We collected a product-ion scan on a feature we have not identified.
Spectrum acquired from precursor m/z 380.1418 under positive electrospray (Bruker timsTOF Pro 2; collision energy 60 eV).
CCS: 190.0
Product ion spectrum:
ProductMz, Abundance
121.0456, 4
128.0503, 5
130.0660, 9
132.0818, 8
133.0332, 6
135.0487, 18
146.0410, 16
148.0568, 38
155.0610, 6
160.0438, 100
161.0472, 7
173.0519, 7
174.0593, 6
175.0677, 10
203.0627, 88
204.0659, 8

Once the [M+H]+ adduct is accounted for, M = 380.1418 - 1.0073 = 379.1345 Da.
Of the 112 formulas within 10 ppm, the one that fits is C21H18FN3O3 (+3.4 ppm, RDBE 14).
Top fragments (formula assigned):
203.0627 C11H8FN2O+, loss of C10H11NO2
175.0677 C10H8FN2+, loss of C11H11NO3
174.0593 C10H7FN2+, loss of C11H12NO3
173.0519 C10H6FN2+, loss of C11H13NO3
160.0438 C9H5FN2+, loss of C12H14NO3
146.0410 C9H5FN+, loss of C12H14N2O3
Cleavage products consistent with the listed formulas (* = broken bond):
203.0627 *C(=O)c1ccn(-c2ccc(F)cc2C)n1
175.0677 *c1ccn(-c2ccc(F)cc2C)n1
174.0593 *c1ccn(-c2ccc(F)cc2C)n1
173.0519 *c1ccn(-c2ccc(F)cc2C)n1
The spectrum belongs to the C21H18FN3O3 compound Cc1cc(F)ccc1-n1ccc(C(=O)N2Cc3ccccc3CC2C(=O)O)n1.
